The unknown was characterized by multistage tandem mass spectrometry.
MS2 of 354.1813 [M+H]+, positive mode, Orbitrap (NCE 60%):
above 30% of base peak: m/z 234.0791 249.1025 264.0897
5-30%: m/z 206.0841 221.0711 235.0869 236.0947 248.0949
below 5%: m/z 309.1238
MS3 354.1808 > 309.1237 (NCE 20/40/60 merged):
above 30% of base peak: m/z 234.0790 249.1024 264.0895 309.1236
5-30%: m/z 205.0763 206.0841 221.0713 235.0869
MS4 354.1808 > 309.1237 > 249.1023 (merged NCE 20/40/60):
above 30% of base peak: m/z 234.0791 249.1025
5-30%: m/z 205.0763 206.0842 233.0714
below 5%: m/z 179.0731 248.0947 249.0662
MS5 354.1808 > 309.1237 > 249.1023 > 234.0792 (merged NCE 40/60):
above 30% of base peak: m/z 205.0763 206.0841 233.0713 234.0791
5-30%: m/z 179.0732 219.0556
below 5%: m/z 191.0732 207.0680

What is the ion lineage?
C20H24N3O3+ -(C2H7N)-> C18H17N2O3+ -(C2H4O2)-> C16H13N2O+ -(CH3)-> C15H10N2O+
Formula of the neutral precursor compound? C20H23N3O3. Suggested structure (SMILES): COc1cc(-c2cn(C)c(=O)c3cnccc23)cc(OC)c1CN(C)C.
